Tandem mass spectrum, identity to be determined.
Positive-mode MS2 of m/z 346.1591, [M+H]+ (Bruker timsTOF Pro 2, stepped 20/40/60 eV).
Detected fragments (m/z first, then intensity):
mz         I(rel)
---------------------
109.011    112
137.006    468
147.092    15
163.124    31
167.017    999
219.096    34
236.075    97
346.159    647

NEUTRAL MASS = 345.1511
PRECURSOR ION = C18H24N3O2S+
FORMULA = C18H23N3O2S
GROUPS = amide, pyrrolidine, thiophene, pyrazole
SMILES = Cc1nn(C)c(C)c1C1CCCN1C(=O)c1cc2c(s1)CCOC2
NAME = 1,3,5-trimethyl-4-(1-{4H,6H,7H-thieno[3,2-c]pyran-2-carbonyl}pyrrolidin-2-yl)-1H-pyrazole
